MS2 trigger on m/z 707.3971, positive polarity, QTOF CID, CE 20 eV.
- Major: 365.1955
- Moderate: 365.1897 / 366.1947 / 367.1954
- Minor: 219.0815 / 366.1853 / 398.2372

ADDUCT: [2M+Na]+
NEUTRAL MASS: 342.2056
FORMULA: C19H26N4O2
FRAGMENTS: 365.1955 C19H26N4NaO2+
